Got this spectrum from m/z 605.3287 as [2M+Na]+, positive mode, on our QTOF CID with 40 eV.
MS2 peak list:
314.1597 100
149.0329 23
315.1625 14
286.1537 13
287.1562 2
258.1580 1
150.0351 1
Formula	C14H21N5O2
Smiles	C1(C2CCCN2C(=O)c2cn(CC(N)=O)nn2)CCCC1
